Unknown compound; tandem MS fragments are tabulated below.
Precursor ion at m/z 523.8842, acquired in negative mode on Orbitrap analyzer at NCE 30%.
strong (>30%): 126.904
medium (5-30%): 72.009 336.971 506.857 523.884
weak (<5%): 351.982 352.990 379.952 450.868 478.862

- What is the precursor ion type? [M-H]-
- From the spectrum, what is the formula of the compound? C15H13I2NO4
- Compound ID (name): 3,3'-Diiodo-L-thyronine
- Can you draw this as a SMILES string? NC(Cc1ccc(Oc2ccc(O)c(I)c2)c(I)c1)C(=O)O
